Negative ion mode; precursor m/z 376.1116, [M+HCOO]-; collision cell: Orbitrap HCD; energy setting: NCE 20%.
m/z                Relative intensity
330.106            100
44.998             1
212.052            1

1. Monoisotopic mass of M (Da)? 331.1132
2. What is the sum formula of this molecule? C17H15F2N3O2
3. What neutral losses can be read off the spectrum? CH2O2 (formic acid from the adduct) to 330.106
4. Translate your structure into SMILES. CC(NC(=O)c1ccc2cncn2c1)c1cccc(OC(F)F)c1
